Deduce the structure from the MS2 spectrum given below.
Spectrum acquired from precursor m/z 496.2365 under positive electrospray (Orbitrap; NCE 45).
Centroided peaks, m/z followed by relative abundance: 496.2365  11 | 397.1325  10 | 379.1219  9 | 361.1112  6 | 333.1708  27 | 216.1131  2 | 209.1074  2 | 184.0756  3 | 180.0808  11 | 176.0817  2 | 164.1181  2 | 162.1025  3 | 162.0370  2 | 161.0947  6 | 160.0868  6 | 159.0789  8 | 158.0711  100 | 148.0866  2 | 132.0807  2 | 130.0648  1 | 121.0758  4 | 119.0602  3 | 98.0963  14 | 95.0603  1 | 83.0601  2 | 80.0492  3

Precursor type [M+H]+; M(neutral) = 496.2365 - 1.0073 = 495.2292 Da.
107 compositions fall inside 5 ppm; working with C26H33N5O3S (-2.4 ppm; RDBE 13).
Main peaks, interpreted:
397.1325 C20H21N4O3S+, loss of C6H13N
379.1219 C20H19N4O2S+, loss of C6H15NO
333.1708 C20H21N4O+, loss of C6H13NO2S
161.0947 C9H11N3+, loss of C17H23N2O3S
160.0868 C9H10N3+, loss of C17H24N2O3S
159.0789 C9H9N3+, loss of C17H25N2O3S
158.0711 C9H8N3+, loss of C17H26N2O3S
121.0758 C7H9N2+, loss of C19H25N3O3S
98.0963 C6H12N+, loss of C20H22N4O3S
Matched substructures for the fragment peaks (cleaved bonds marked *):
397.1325 *S(=O)(=O)c1ccc2c(ccn2CCC(=O)N2CCN(c3ccccn3)CC2)c1
333.1708 *c1ccc2c(ccn2CCC(=O)N2CCN(c3ccccn3)CC2)c1
161.0947 *N1CCN(c2ccccn2)CC1
160.0868 *N1CCN(c2ccccn2)CC1
Name: 3-{5-[(4-METHYLPIPERIDIN-1-YL)SULFONYL]-1H-INDOL-1-YL}-1-[4-(PYRIDIN-2-YL)PIPERAZIN-1-YL]PROPAN-1-ONE; Formula: C26H33N5O3S; SMILES: CC1CCN(S(=O)(=O)c2ccc3c(ccn3CCC(=O)N3CCN(c4ccccn4)CC3)c2)CC1
